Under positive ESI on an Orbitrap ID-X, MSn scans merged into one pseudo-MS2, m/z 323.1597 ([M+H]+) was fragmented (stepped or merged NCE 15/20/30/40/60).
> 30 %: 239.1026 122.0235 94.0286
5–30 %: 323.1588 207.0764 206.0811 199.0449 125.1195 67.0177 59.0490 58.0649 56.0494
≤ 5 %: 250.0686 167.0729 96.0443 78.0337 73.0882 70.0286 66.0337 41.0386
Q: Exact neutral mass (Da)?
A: 322.1529
Q: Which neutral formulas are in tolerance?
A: C11H23ClN6O3 (+1.3 ppm), C16H22N2O5 (-1.4 ppm), C10H23N6O4P (+1.8 ppm), C17H23FN2OS (+2.8 ppm); 18 CHNOPSFCl formulas within 5 ppm
Q: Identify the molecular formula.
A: C16H22N2O5
Q: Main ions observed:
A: 239.1026 C11H15N2O4+, 207.0764 C10H11N2O3+, 206.0811 C11H12NO3+, 122.0235 C6H4NO2+, 94.0286 C5H4NO+, 67.0177 C4H3O+, 58.0649 C3H8N+, 56.0494 C3H6N+
Q: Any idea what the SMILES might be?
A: COC(=O)CCCNC(=O)c1ccnc(OC2CCOCC2)c1
